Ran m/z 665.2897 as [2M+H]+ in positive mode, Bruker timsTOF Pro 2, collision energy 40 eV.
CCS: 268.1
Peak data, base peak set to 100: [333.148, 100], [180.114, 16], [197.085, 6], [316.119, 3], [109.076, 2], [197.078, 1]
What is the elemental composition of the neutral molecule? C17H21ClN4O. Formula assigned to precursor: C34H43Cl2N8O2+. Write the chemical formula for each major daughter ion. 333.148 C17H22ClN4O+. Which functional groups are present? amide; secondary amine; benzene ring; piperazine; pyrazole; aryl chloride. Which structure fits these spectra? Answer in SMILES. Cc1n[nH]c(C)c1CC(=O)N1CCNC(c2ccccc2Cl)C1.
